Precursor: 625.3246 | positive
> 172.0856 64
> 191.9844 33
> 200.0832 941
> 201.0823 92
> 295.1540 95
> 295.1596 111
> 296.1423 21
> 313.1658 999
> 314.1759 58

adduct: [2M+H]+
neutral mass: 312.1586
formula: C17H20N4O2
precursor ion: C34H41N8O4+
name: 5-[4-(5-ethyl-1H-1,2,4-triazol-3-yl)benzoyl]-5-azaspiro[2.4]heptan-7-ol
smiles: CCc1nc(-c2ccc(C(=O)N3CC(O)C4(CC4)C3)cc2)n[nH]1
instrument: Bruker timsTOF Pro 2
collision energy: 20/40/60 eV combined
ccs: 259.6
